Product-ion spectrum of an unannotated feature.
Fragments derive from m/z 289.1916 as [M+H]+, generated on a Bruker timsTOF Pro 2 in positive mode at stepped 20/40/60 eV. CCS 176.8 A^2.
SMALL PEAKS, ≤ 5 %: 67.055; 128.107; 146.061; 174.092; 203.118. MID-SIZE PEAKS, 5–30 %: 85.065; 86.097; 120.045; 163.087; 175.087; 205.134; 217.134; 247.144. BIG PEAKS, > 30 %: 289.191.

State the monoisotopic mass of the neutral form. 288.1838. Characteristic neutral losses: C3H6 (propene) to 247.144. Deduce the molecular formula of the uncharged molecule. C17H24N2O2. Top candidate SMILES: C1COCCC1N(CCOc1ccc(C#N)cc1)C(C)C.
